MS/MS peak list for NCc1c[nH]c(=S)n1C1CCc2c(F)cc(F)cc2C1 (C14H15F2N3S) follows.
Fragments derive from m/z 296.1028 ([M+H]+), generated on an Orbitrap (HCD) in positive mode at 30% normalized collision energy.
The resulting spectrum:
(113.0165,100) (C4H5N2S+)
(130.0432,7) (C4H8N3S+)
(167.0668,20) (C10H9F2+)
(296.1041,3) (C14H16F2N3S+)
